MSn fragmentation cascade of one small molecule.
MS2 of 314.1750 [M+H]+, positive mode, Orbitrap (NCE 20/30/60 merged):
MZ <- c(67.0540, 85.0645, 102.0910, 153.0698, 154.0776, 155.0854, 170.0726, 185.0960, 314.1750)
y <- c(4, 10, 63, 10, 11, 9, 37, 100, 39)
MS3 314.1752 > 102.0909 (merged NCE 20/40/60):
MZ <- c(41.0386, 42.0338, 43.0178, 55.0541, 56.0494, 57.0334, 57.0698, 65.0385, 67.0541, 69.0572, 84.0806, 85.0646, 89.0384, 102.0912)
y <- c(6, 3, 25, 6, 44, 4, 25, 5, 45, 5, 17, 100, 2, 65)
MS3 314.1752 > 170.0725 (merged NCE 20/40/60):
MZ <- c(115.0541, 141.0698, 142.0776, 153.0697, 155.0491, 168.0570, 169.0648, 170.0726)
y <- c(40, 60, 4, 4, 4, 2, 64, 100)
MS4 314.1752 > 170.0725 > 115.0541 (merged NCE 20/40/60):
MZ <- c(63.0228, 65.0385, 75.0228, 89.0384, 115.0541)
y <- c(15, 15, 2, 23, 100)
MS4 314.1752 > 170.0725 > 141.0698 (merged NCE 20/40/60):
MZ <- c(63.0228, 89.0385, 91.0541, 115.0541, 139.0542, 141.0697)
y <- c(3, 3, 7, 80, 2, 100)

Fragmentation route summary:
C19H24NO3+ -(C14H12O2)-> C5H12NO+
C19H24NO3+ -(C7H14NO2)-> C12H10O+ -(C3H3O)-> C9H7+
C19H24NO3+ -(C7H14NO2)-> C12H10O+ -(CHO)-> C11H9+
Formula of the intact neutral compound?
C19H23NO3
SMILES:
COc1ccc2cc(C(C)C(=O)NCC3CCCO3)ccc2c1
